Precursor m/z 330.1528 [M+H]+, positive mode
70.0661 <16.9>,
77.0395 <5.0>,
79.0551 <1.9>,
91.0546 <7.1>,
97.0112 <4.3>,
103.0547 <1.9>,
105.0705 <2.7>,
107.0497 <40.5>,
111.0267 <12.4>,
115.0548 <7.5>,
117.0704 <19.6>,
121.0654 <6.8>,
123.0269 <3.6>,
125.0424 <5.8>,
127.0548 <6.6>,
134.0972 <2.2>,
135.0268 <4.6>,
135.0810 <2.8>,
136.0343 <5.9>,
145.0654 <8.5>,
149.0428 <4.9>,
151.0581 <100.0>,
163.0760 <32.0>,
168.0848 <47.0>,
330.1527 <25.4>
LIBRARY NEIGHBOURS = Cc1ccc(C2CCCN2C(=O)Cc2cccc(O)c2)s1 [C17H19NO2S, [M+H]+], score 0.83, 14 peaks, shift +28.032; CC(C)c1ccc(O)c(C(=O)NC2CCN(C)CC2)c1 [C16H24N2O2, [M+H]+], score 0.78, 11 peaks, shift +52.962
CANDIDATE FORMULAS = C12H23N7S2 (-0.3 ppm), C19H23NO2S (+1.7 ppm), C14H18F3N5O (-2.5 ppm); 45 CHNOPSFCl formulas within 10 ppm
FORMULA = C19H23NO2S
RDBE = 9
GROUPS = amide, phenol, benzene ring, pyrrolidine, thiophene
SMILES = Cc1ccc(C2CCCN2C(=O)CCCc2ccc(O)cc2)s1
NAME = 4-(4-hydroxyphenyl)-1-[2-(5-methylthiophen-2-yl)pyrrolidin-1-yl]butan-1-one
INSTRUMENT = Bruker timsTOF Pro 2
COLLISION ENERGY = 20/40/60 eV combined
CCS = 178.3
